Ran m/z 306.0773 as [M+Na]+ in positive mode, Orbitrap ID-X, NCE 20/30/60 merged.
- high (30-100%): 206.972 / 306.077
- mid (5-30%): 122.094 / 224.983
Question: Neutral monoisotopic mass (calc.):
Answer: 283.0878
Question: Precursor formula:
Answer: C13H17NNaO4S+
Question: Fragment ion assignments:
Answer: 206.972 C7H4NaO4S+; 122.094 C6H13NNa+
Question: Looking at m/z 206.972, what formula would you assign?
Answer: C7H4NaO4S+
Question: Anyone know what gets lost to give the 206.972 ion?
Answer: C6H13N
Question: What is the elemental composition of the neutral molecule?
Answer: C13H17NO4S
Question: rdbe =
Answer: 6
Question: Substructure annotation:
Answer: carboxylic acid; sulfonamide; benzene ring; piperidine
Question: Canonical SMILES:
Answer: CC1CCCCN1S(=O)(=O)c1ccccc1C(=O)O
